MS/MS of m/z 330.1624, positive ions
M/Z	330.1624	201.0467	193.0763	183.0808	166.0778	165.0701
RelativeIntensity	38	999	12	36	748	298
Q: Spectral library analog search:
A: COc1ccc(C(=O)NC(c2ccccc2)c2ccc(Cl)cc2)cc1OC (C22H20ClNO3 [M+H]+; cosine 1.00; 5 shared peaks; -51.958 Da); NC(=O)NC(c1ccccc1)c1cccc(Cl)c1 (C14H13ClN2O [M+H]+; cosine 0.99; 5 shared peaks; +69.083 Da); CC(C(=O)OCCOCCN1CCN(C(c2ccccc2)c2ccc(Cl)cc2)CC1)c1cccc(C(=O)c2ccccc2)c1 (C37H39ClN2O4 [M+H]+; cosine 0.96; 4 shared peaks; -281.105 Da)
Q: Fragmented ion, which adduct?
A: [M+H]+
Q: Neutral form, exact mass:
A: 329.1546
Q: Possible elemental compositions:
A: C15H21F2N3O3 (+0.1 ppm), C12H26Cl2FN5 (+0.6 ppm), C20H24ClNO (+1.5 ppm), C10H22ClF2N7O (+2.7 ppm); 21 CHNOPSFCl formulas within 5 ppm
Q: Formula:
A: C20H24ClNO
Q: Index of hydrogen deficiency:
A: 9
Q: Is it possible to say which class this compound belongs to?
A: Diphenylmethanes
Q: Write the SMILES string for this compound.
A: Clc1ccc(C(OCCN2CCCCC2)c2ccccc2)cc1
Q: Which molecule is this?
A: cloperastine
Q: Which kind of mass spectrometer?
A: Orbitrap ID-X
Q: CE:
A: NCE 15/20/60 merged
